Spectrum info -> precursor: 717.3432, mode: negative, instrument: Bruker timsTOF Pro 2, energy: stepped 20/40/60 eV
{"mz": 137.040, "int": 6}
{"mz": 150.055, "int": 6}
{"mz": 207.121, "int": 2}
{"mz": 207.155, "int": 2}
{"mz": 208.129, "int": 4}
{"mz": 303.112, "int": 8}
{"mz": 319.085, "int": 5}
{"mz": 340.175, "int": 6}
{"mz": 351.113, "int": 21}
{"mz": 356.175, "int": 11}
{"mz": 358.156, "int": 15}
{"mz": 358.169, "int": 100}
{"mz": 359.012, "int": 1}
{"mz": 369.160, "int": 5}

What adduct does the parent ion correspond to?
[2M-H]-
Molecular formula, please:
C18H22FN5O2
Molecular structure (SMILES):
CN(C)c1nc(O)cc(C2CCN(C(=O)CCc3cncc(F)c3)C2)n1
